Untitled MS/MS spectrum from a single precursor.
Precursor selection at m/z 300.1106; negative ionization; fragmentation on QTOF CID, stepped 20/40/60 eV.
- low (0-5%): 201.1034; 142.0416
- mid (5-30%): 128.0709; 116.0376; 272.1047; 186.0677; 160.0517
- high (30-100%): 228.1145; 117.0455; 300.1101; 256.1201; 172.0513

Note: [M-H]- assumed; M = 300.1106 + 1.0073 = 301.1179 Da.
Got 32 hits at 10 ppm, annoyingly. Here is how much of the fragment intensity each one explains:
C14H15N5O3 +1.3 ppm, 100%
C11H16FN5O4 -2.5 ppm, 85%
C12H20N3O4P -4.2 ppm, 85%
C12H12FN9 -7.0 ppm, 86%
C14H15F4N3 -7.8 ppm, 86%
Peak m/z 256.1201 is consistent with C13H14N5O-, a subformula of C14H15N5O3 but not of C12H12FN9.
C14H15N5O3 accounts for the largest share of fragment intensity and is selected (+1.3 ppm, RDBE 10).
Annotated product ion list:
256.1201 C13H14N5O-, loss of carbon dioxide (CO2)
128.0709 C6H10NO2-, loss of C8H4N4O
Give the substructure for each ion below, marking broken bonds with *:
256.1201 *C1CCCN(C(=O)c2ccc(-n3cnnn3)cc2)C1
128.0709 *N1CCCC(C(=O)O)C1
Hence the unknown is c1cc(C(=O)N2CCCC(C(=O)O)C2)ccc1-n1cnnn1, corresponding to C14H15N5O3.
The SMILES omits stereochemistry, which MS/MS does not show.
